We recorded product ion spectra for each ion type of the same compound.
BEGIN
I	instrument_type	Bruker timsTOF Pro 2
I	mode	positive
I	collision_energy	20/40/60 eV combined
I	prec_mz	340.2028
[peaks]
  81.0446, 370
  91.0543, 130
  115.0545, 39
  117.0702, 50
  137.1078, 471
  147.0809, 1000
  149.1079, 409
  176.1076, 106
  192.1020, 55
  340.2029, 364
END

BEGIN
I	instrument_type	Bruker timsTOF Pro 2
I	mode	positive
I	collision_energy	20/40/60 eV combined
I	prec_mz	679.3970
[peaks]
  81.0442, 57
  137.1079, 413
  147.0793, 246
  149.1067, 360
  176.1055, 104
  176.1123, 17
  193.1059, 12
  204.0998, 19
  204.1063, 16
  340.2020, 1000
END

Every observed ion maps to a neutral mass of 339.1955 from 340.2028 as [M+H]+; 339.1949 from 679.3970 as [2M+H]+.
Provide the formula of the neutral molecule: C20H25N3O2
Which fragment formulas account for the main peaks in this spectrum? from the [M+H]+ precursor, 149.1079 C9H13N2+, 147.0809 C10H11O+, 137.1078 C8H13N2+, 91.0543 C7H7+, 81.0446 C4H5N2+
Predicted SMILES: COc1cccc2c1C(C(=O)NCc1cnn(CC3CCC3)c1)CC2
